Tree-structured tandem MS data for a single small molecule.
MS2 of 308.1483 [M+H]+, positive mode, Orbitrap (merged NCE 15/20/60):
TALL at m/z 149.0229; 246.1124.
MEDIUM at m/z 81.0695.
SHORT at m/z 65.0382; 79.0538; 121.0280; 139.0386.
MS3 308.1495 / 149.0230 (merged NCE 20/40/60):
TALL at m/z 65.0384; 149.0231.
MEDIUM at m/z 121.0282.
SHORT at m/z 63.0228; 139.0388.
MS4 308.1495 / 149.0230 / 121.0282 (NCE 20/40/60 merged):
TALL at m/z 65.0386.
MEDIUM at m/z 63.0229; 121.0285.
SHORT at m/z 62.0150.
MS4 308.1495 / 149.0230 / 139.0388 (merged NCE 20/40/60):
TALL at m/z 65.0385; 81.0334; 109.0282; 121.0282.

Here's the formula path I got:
C16H22NO5+, minus C8H17NO2 gives C8H5O3+, minus CO gives C7H5O2+
Provide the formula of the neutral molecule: C16H21NO5
Report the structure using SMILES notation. O=C(NCC1(OCCO)CCCC1)c1ccc2c(c1)OCO2
